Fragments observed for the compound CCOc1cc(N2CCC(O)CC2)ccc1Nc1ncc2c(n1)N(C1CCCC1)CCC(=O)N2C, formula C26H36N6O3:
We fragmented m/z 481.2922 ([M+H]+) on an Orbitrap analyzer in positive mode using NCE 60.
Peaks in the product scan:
  384.1908,100
  367.1877,96
  221.1410,34
  383.1834,27
  413.2299,24
  192.1016,23
  435.2512,21
  233.1159,21
  355.1875,20
  452.2532,19
  220.1336,16
  368.1939,15
